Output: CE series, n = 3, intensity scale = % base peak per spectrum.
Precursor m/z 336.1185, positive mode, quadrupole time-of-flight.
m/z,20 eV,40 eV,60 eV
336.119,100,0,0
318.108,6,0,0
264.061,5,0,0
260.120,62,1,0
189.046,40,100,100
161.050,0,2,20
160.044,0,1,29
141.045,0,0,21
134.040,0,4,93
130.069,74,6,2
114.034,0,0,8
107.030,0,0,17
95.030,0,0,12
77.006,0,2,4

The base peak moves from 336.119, C16H19FN3O2S+, at the lowest energy to 189.046, C10H6FN2O+, at the highest.
ADDUCT: [M+H]+
FRAGMENTS: 260.120 C14H15FN3O+; 189.046 C10H6FN2O+; 161.050 C9H6FN2+; 160.044 C6H10NO2S+; 141.045 C9H5N2+; 130.069 C6H12NS+; 95.030 C6H4F+
FORMULA: C16H18FN3O2S
SMILES: CC1(C)CN(C(=O)c2ccn(-c3ccc(F)cc3)n2)CCS1=O
